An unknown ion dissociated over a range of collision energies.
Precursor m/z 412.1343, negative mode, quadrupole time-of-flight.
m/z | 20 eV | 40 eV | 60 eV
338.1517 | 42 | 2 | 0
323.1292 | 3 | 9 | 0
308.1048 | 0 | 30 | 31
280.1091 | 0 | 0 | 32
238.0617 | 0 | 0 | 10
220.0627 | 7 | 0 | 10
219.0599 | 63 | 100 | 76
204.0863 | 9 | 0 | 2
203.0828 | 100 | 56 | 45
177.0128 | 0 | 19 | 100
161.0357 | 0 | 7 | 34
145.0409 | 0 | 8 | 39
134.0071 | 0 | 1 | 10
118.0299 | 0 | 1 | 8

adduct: [M-H]-
formula: C21H23N3O4S
smiles: c1cc(NC(=O)CSc2nc3ccccc3c(=O)n2CCC)cc(OC)c1OC
name: N-(3,4-dimethoxyphenyl)-2-[(4-oxo-3-propyl-3,4-dihydroquinazolin-2-yl)sulfanyl]acetamide
